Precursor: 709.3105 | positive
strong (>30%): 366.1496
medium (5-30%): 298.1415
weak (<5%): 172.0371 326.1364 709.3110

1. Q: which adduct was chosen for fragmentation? [2M+Na]+
2. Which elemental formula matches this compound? C17H23F2NO4
3. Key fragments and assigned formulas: 298.1415 C16H21NNaO3+
4. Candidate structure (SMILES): COc1ccc(C(=O)NCC2(OC)CCCCC2)c(OC(F)F)c1
5. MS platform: Bruker timsTOF Pro 2
6. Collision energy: stepped 20/40/60 eV
7. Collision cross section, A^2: 265.5
